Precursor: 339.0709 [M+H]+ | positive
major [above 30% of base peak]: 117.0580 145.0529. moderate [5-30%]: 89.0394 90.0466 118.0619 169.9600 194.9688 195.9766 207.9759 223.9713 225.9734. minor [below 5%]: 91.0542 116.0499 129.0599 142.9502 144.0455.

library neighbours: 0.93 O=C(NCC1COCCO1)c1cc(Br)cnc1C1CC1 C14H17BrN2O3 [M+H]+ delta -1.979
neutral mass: 338.0630
formula: C15H19BrN2O2
smiles: Brc1cnc(C2CC2)c(C(=O)N(C)CC2(CO)CC2)c1
instrument: Bruker timsTOF Pro 2
collision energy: 60 eV
ccs: 169.4
